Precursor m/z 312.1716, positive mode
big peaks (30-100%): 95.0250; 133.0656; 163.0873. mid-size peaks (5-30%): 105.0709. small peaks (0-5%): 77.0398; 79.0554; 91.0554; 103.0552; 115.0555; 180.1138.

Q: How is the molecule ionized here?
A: [M+H]+
Q: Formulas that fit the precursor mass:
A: C12H27Cl2N5 (-0.1 ppm), C18H21N3O2 (+3.0 ppm), C13H22ClN7 (+5.8 ppm), C13H19F2N7 (-8.6 ppm), C15H22F5N (-9.4 ppm); 26 CHNOPSFCl formulas within 10 ppm
Q: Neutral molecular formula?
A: C18H21N3O2
Q: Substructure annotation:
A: amide; alcohol; benzene ring; pyrazole
Q: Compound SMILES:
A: C1CCCC1n1ccc(C(=O)NC2c3ccccc3CC2O)n1
Q: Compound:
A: 1-cyclopentyl-N-[(1S,2R)-2-hydroxy-2,3-dihydro-1H-inden-1-yl]-1H-pyrazole-3-carboxamide
Q: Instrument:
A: Bruker timsTOF Pro 2
Q: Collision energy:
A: 40 eV
Q: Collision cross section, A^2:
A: 178.8
